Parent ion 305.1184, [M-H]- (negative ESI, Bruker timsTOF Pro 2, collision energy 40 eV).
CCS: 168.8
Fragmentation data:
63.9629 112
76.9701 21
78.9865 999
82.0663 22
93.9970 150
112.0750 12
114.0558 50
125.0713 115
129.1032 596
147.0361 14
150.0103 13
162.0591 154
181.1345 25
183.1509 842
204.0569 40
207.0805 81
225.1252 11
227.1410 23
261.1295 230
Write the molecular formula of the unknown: C12H22N2O5S. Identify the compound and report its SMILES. C1CN(C(=O)C(NS(C)(=O)=O)C(C)CC)CC1C(=O)O.
